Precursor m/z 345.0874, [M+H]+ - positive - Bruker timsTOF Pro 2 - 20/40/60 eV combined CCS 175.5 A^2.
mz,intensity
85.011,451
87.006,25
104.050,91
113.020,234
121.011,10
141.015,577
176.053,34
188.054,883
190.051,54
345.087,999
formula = C18H14F2N2OS
smiles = O=C(NCCc1csc(-c2ccccc2)n1)c1cccc(F)c1F
